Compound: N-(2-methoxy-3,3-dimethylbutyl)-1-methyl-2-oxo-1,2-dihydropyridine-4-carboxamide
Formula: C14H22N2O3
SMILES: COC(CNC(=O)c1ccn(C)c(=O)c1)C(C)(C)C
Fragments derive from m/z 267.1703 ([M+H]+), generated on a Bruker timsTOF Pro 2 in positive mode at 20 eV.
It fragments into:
strong: [136.040 [C7H6NO2+] / 153.064 [C7H9N2O2+] / 165.067 [C8H9N2O2+] / 267.169 [C14H23N2O3+]]
medium: [123.066 [C7H9NO+] / 124.077 / 153.069 / 235.143 [C13H19N2O2+]]
weak: [179.082 [C9H11N2O2+]]
CCS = 169.7
